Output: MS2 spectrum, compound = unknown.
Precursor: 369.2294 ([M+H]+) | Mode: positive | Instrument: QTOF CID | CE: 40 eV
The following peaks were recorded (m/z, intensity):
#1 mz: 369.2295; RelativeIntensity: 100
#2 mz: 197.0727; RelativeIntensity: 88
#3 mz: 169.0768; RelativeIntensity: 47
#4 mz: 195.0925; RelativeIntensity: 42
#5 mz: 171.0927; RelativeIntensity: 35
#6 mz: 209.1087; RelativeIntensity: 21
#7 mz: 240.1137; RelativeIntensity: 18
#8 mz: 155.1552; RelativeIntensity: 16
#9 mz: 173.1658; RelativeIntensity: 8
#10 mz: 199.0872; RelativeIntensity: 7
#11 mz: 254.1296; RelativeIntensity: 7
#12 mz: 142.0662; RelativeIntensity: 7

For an [M+H]+ ion, the uncharged species has mass 369.2294 - 1.0073 = 368.2221 Da.
Note: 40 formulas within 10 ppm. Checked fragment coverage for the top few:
C12H30FN8O2P +2.1 ppm, 61%
C21H28N4O2 +2.4 ppm, 100%
C17H24N10 +9.7 ppm, 70%
m/z 197.0727 fits C12H9N2O+ from C21H28N4O2 but has no sub-formula in C17H24N10.
The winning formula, C21H28N4O2, shows a +2.4 ppm deviation and RDBE 10.
Breaking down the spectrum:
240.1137 C14H14N3O+, loss of C7H15NO
209.1087 C14H13N2+, loss of C7H16N2O2
199.0872 C12H11N2O+, loss of C9H18N2O
197.0727 C12H9N2O+, loss of C9H20N2O
195.0925 C13H11N2+, loss of C8H18N2O2
173.1658 C9H21N2O+, loss of C12H8N2O
171.0927 C11H11N2+, loss of C10H18N2O2
169.0768 C11H9N2+, loss of C10H20N2O2
155.1552 C9H19N2+, loss of C12H10N2O2
Fragment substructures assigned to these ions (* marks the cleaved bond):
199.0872 *C(=O)c1ccnc(-c2ccccc2)c1N
197.0727 *C(=O)c1ccnc(-c2ccccc2)c1N
173.1658 *N1CCN(CC(C)(C)O)CC1C
171.0927 *c1ccnc(-c2ccccc2)c1N
Verdict: 1-[4-(3-amino-2-phenylpyridine-4-carbonyl)-3-methylpiperazin-1-yl]-2-methylpropan-2-ol, formula C21H28N4O2, SMILES CC1CN(CC(C)(C)O)CCN1C(=O)c1ccnc(-c2ccccc2)c1N.
